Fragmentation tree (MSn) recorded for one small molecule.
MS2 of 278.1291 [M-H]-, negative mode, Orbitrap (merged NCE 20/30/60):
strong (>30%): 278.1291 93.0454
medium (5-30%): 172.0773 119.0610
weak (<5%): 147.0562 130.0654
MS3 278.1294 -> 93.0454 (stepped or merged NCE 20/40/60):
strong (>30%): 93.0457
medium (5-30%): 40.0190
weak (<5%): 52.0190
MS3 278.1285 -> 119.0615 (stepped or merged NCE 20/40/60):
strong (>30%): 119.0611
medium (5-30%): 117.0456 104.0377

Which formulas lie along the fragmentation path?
C17H16N3O- -(C12H11NO)-> C5H5N2-
C17H16N3O- -(C10H9NO)-> C7H7N2-
formula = C17H17N3O
class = N-alkylindoles
smiles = c1ccc2c(C(=O)C3CCc4nc[nH]c4C3)cn(C)c2c1
name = Ramosetron
